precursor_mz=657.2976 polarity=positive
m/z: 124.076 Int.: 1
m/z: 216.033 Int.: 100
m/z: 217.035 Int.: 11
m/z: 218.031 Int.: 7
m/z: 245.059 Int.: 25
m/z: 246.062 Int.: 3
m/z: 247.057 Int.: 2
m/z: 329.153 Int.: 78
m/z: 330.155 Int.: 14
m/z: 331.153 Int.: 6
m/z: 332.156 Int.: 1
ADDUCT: [2M+H]+
FORMULA: C15H24N2O4S
FRAGMENTS: 329.153 C15H25N2O4S+; 245.059 C9H13N2O4S+; 216.033 C8H10NO4S+
SMILES: Cc1oc(S(=O)(=O)N(C)C)cc1C(=O)N1CC(C)(C)C1(C)C
INSTRUMENT: Bruker timsTOF Pro 2
COLLISION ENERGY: stepped 20/40/60 eV
CCS: 249.2
